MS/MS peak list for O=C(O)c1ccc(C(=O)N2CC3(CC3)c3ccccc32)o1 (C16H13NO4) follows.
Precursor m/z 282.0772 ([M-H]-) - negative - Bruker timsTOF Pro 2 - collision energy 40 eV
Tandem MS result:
high [30-100%] at m/z 144.0818 [C10H10N-]	168.0810 [C12H10N-].
mid [5-30%] at m/z 92.9975 [C5HO2-]	166.0685 [C12H8N-]	179.0735	196.0744.
low [0-5%] at m/z 81.0330 [C5H5O-]	109.0288	140.0511 [C10H6N-]	142.0683 [C10H8N-]	194.0948	197.0820.
CCS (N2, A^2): 252.9
